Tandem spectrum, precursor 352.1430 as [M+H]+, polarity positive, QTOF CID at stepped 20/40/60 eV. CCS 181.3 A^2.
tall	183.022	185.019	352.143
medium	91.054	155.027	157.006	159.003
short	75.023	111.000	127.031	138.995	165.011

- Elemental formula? C17H22ClN3O3
- Candidate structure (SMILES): O=C1NCCN1C1CCCN(Cc2cc3c(cc2Cl)OCCO3)C1
